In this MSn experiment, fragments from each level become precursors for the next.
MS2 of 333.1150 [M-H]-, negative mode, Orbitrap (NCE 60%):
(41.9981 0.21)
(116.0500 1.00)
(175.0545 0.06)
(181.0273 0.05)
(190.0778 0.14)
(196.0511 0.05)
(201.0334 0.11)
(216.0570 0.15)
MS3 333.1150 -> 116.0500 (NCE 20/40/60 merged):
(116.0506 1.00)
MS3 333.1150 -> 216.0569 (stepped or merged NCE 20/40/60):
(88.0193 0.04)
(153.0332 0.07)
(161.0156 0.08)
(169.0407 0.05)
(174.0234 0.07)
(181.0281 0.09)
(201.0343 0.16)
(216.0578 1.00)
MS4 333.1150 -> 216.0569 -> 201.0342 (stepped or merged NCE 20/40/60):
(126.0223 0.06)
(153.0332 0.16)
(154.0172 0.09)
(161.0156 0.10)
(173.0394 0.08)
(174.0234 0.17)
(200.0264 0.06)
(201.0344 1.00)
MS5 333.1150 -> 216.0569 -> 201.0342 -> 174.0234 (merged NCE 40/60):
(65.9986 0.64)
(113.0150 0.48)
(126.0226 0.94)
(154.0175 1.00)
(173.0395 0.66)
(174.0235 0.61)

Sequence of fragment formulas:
C19H14FN4O- -(C11H8FN3O)-> C8H6N-
Molecular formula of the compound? C19H15FN4O. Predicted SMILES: Cc1c(C#N)cccc1C(=O)Nc1ccc(-n2ccnc2C)c(F)c1.
